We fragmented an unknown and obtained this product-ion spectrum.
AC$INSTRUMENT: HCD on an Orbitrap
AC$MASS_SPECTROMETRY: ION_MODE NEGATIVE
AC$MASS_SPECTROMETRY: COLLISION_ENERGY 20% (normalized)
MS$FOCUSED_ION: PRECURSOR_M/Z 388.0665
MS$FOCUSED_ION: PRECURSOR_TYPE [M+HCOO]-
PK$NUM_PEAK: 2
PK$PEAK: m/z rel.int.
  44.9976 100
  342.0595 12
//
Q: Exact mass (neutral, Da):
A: 343.0684
Q: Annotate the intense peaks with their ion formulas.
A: 342.0595 C17H17BrN3-
Q: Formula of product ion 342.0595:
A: C17H17BrN3-
Q: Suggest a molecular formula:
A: C17H18BrN3
Q: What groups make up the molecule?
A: aniline nitrogen; benzene ring; imidazole; aryl bromide
Q: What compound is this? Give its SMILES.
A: CCCn1c(CNc2ccc(Br)cc2)nc2ccccc21
